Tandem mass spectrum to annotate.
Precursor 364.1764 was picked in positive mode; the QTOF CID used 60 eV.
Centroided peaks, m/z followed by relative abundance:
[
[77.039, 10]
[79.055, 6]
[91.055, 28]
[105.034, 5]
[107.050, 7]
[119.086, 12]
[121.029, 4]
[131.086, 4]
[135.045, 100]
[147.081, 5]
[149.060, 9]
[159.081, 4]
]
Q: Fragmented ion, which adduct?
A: [M+H]+
Q: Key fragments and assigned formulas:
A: 135.045 C8H7O2+, 119.086 C9H11+, 91.055 C7H7+
Q: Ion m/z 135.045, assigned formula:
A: C8H7O2+
Q: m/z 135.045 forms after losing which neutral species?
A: C11H19NO4
Q: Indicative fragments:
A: 91.055 = benzyl/tropylium; 77.039 = phenyl
Q: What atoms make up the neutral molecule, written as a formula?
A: C19H25NO6
Q: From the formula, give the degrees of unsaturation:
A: 8
Q: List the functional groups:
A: carboxylic acid; amide; benzene ring
Q: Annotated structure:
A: CC1(C)Cc2cccc(OCC(=O)N(CC(=O)O)C3CCOCC3)c2O1
